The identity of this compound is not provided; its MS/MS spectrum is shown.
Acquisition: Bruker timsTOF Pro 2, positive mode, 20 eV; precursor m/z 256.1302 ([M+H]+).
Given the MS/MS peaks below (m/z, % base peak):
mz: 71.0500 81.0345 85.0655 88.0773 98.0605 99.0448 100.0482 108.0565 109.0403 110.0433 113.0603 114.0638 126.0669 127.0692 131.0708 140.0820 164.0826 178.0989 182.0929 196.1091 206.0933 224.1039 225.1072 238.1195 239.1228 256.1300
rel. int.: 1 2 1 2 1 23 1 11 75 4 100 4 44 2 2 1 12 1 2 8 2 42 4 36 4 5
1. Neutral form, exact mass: 255.1219
2. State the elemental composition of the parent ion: C11H18N3O4+
3. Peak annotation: 238.1195 C11H16N3O3+; 224.1039 C10H14N3O3+; 126.0669 C5H8N3O+; 113.0603 C6H9O2+; 109.0403 C5H5N2O+
4. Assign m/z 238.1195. C11H16N3O3+
5. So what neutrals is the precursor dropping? H2O (water) to 238.1195, CH4O (methanol) to 224.1039
6. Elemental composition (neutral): C11H17N3O4
7. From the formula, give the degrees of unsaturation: 5
8. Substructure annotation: carboxylic acid, amide, methoxy, pyrazole
9. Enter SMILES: COCC(C)(CC(=O)O)NC(=O)c1cc(C)[nH]n1
10. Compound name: 4-methoxy-3-methyl-3-[(5-methyl-1H-pyrazol-3-yl)formamido]butanoic acid
